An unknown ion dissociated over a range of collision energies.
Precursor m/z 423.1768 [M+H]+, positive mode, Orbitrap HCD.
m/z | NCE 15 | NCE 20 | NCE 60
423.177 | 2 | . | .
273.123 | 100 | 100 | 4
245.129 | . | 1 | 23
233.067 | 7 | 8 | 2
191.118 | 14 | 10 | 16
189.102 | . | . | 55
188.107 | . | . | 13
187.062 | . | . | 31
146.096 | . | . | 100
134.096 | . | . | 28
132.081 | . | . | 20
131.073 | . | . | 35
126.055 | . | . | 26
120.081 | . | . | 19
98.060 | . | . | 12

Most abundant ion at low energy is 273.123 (C15H17N2O3+); at high energy it is 146.096 (C10H12N+).
Formula: C21H22N6O4
Smiles: Cc1ccc(N2CCN(C(=O)CCC(=O)Nc3ccc4[nH]c(=O)[nH]c4n3)CC2=O)cc1
